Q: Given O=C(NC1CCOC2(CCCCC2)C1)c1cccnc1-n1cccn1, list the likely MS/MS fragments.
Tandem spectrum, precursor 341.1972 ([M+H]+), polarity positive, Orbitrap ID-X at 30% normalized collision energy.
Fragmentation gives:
strong (>30%): 172.051
medium (5-30%): 135.117 153.127
weak (<5%): 67.054 93.070 107.085 109.101 189.077
